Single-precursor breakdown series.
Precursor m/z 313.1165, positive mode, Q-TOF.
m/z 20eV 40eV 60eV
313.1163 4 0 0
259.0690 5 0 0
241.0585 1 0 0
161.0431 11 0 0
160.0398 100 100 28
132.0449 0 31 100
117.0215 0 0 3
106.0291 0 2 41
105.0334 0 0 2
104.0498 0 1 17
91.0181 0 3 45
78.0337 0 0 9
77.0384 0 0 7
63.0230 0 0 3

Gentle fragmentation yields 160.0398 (C9H6NO2+) as the main ion, while stronger fragmentation makes 132.0449 (C8H6NO+) the main ion.
adduct	[M+H]+
formula	C15H15F3N2O2
smiles	Cc1nc2c(C(=O)N(CC(F)(F)F)C3CCC3)cccc2o1
